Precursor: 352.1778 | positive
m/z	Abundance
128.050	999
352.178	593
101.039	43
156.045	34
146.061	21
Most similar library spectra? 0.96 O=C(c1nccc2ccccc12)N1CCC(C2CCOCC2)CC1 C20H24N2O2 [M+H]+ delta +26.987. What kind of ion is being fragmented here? [M+H]+. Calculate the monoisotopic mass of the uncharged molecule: 351.1695. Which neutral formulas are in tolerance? C19H21N5O2 (+2.8 ppm), C16H25ClF3N3 (+4.6 ppm), C14H27FN3O4P (-5.1 ppm), C18H25NO6 (+6.7 ppm), C10H24F3N5O5 (-6.9 ppm); 38 CHNOPSFCl formulas within 10 ppm. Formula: C19H21N5O2. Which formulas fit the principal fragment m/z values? 156.045 C10H6NO+; 128.050 C9H6N+. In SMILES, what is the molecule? CCn1c(C2CCN(C(=O)c3ccc4ccccc4n3)CC2)n[nH]c1=O. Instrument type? Bruker timsTOF Pro 2. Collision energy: 20/40/60 eV combined. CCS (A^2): 182.4.
